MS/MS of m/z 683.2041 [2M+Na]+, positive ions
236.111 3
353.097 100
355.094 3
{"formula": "C14H22N2O3S2", "precursor_ion": "C28H44N4NaO6S4+", "smiles": "s1ccc(CCC(=O)N2CCCCC2CNS(C)(=O)=O)c1", "instrument": "Bruker timsTOF Pro 2", "collision_energy": "20/40/60 eV combined", "ccs": "237.3"}
